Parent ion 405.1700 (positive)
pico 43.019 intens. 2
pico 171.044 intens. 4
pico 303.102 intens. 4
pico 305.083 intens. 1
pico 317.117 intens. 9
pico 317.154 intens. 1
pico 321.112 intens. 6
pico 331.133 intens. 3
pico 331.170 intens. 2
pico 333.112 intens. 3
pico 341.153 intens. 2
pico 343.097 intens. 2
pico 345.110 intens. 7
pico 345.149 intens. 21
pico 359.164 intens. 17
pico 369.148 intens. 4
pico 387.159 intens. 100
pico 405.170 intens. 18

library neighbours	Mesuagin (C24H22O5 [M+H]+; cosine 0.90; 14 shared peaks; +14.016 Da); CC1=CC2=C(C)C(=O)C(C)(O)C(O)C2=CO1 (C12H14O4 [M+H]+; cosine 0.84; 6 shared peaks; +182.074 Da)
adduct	[M+H]+
candidate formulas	C25H24O5 (+0.9 ppm), C11H18F6N10 (+1.8 ppm), C15H22F2N6O5 (+1.9 ppm), C20H25ClN4O3 (+3.0 ppm), C15H31ClFN2O5P (-3.9 ppm); 72 CHNOPSFCl formulas within 5 ppm
formula	C25H24O5
fragments	387.159 C25H23O4+, 359.164 C24H23O3+, 345.149 C23H21O3+
rdbe	14
name	MAB5
smiles	CCC(C)C(=O)c1c2c(c3oc(=O)cc(-c4ccccc4)c3c1O)C=CC(C)(C)O2
instrument	Orbitrap ID-X
collision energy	30% (normalized)
